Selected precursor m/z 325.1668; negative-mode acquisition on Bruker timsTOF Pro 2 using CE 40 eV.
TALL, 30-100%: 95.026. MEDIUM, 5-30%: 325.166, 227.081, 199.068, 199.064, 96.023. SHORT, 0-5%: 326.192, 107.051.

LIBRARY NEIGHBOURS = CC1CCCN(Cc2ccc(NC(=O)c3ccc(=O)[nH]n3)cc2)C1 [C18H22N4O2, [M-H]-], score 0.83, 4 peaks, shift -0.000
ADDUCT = [M-H]-
FORMULA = C18H22N4O2
PRECURSOR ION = C18H21N4O2-
FRAGMENTS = 95.026 C4H3N2O-
SMILES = CC1CCN(Cc2ccc(NC(=O)c3ccc(=O)[nH]n3)cc2)CC1
NAME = N-{4-[(4-methylpiperidin-1-yl)methyl]phenyl}-6-oxo-1,6-dihydropyridazine-3-carboxamide
